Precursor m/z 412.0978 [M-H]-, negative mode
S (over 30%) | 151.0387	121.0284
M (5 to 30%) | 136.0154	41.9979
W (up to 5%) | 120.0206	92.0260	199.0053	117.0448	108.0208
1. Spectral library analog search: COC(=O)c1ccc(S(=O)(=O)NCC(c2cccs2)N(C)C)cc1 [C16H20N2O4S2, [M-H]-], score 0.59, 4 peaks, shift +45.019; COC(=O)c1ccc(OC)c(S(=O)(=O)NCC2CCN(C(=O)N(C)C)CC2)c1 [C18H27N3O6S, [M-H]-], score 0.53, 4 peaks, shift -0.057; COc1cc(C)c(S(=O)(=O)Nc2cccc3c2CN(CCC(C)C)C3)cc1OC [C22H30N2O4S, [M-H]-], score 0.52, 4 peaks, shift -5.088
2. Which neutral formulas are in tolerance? C20H19N3O5S (+1.3 ppm), C21H15N7OS (-1.9 ppm), C11H24N7O4PS2 (-4.4 ppm); 98 CHNOPSFCl formulas within 5 ppm
3. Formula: C20H19N3O5S
4. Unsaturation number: 13
5. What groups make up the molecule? ester, methoxy, aniline nitrogen, sulfonamide, benzene ring
6. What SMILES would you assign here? COC(=O)c1ccc(S(=O)(=O)Nc2ccccc2Cc2nc(C3CC3)no2)cc1
7. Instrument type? Orbitrap ID-X
8. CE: 60% (normalized)
